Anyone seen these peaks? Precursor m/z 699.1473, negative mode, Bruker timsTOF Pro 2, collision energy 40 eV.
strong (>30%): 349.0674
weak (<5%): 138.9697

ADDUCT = [2M-H]-
FORMULA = C16H18N2O3S2
